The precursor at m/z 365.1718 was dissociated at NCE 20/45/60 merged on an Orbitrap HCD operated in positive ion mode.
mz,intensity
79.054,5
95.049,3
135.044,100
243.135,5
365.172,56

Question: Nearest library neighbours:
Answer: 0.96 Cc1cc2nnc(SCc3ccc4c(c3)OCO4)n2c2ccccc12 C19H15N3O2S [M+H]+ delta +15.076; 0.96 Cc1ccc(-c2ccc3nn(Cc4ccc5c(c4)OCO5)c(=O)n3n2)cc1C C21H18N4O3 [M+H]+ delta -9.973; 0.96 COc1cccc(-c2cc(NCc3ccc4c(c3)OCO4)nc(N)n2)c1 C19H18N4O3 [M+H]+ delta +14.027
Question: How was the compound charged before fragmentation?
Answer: [M+H]+
Question: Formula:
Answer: C19H20N6O2
Question: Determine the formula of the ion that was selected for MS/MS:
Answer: C19H21N6O2+
Question: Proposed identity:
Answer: N-(1,3-benzodioxol-5-ylmethyl)-4-(piperidin-1-yl)pteridin-2-amine
Question: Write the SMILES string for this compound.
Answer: c1cnc2c(N3CCCCC3)nc(NCc3ccc4c(c3)OCO4)nc2n1
